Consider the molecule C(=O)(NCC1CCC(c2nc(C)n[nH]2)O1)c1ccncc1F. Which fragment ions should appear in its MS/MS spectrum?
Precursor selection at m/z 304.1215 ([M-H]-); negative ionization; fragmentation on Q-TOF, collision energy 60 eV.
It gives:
66.0356:6 76.0191:4[C5H2N-] 82.0394:2[C3H4N3-] 96.0255:42[C5H3FN-] 121.0642:13 122.0718:100[C6H8N3-]
Collision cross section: 177.6
